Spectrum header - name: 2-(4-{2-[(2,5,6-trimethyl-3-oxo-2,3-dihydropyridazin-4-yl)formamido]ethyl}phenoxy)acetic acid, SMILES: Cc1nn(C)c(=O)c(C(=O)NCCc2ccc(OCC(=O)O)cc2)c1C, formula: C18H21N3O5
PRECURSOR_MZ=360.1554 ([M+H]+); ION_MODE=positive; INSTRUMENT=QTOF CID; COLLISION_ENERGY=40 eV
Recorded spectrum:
above 30% of base peak at m/z 98.0969, 165.0671 [C8H9N2O2+], 179.0704 [C10H11O3+].
5-30% at m/z 121.0652 [C8H9O+], 136.0393 [C7H6NO2+], 105.0702 [C8H9+], 139.0551, 133.0660 [C9H9O+], 103.0533 [C8H7+].
below 5% at m/z 108.0426, 133.0612.
